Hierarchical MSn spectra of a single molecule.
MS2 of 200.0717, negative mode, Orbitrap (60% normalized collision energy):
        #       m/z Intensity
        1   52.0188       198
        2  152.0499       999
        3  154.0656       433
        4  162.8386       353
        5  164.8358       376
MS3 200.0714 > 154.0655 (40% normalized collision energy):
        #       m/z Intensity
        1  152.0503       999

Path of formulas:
C12H10NO2- -(CH2O2)-> C11H8N-
ADDUCT	[M-H]-
FORMULA	C12H11NO2
SMILES	N#CC1(C(=O)O)CCc2ccccc2C1
